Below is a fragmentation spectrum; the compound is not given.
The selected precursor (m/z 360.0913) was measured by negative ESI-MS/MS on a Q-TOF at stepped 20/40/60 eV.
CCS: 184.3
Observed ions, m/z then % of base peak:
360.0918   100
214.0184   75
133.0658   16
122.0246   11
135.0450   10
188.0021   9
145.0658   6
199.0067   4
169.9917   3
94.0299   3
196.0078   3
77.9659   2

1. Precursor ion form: [M-H]-
2. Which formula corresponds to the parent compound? C18H19NO5S
3. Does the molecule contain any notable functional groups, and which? sulfonamide; benzene ring
4. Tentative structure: c1ccc2c(c1S(=O)(=O)NCC1CCOc3ccccc31)OCCO2
5. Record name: N-[(3,4-dihydro-2H-1-benzopyran-4-yl)methyl]-2,3-dihydro-1,4-benzodioxine-5-sulfonamide
